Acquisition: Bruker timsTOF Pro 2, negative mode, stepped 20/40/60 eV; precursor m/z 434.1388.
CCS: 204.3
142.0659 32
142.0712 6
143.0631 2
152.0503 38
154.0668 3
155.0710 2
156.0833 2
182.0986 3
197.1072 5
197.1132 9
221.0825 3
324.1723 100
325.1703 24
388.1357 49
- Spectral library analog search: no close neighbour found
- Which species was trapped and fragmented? [M+HCOO]-
- Enter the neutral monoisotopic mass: 389.1409
- Formulas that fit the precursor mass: C19H23N3O4S (-0.8 ppm), C20H16FN7O (+1.4 ppm), C16H21F6NO3 (-5.1 ppm), C13H29FN3O3PS2 (+8.7 ppm), C16H27N3O4S2 (-9.5 ppm); 110 CHNOPSFCl formulas within 10 ppm
- What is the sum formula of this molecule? C19H23N3O4S
- Assigned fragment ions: 388.1357 C19H22N3O4S-, 324.1723 C19H22N3O2-, 152.0503 C11H6N-
- Tentative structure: c12c3cccc1cccc2S(=O)(=O)N3CC(=O)N(C)CC(=O)NC(C)(C)C
